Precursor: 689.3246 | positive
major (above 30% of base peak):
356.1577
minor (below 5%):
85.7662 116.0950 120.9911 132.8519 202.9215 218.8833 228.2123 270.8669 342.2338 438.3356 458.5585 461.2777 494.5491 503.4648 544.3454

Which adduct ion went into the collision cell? [2M+Na]+. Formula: C17H23N3O4. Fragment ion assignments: 356.1577 C17H23N3NaO4+. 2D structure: O1CCCC(O)(Cn2cc(C(C)Oc3ccc(CO)cc3)nn2)C1. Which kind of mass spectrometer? Bruker timsTOF Pro 2. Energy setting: 60 eV. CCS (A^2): 236.2.
